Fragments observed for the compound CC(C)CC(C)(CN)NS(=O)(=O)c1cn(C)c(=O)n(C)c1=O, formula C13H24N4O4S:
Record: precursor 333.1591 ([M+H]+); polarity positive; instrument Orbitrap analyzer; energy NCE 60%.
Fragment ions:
strong (>30%): 55.054 [C4H7+]
medium (5-30%): 44.049 57.070 [C4H9+] 58.065 [C3H8N+] 69.070 97.101 [C7H13+] 114.127 [C7H16N+]
weak (<5%): 72.080 [C4H10N+]
